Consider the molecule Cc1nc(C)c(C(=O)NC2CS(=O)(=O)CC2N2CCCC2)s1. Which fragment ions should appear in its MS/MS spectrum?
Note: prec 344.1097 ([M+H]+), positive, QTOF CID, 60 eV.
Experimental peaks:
s (over 30%): 70.995 [C3H3S+]; 112.022 [C5H6NS+]; 127.036; 139.033 [C6H7N2S+]; 140.017 [C6H6NOS+]. m (5 to 30%): 91.054 [C7H7+]; 114.017; 119.074 [C8H9N+]. w (up to 5%): 72.080 [C4H10N+]; 77.038 [C6H5+]; 101.020; 101.039; 105.070 [C8H9+]; 107.030; 118.067; 124.113 [C8H14N+]; 136.056; 142.013; 154.047; 165.050.
CCS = 181.3
